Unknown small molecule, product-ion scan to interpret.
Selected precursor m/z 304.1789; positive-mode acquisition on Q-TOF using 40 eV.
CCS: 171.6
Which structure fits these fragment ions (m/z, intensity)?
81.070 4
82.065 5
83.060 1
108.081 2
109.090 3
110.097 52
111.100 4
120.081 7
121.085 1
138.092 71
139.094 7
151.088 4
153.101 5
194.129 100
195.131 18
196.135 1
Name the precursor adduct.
[M+H]+
Precursor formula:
C15H22N5O2+
State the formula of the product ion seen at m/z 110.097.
C7H12N+
Loss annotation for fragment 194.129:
C5H6N2O
Elemental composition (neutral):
C15H21N5O2
Calculate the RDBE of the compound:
8
Groups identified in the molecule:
tertiary amine, piperidine
Structure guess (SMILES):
Cc1noc(C2CCN(C(C)c3nc(C4CC4)no3)CC2)n1
